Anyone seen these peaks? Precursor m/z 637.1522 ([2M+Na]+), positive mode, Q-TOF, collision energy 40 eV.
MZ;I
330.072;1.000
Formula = C14H17N3OS2
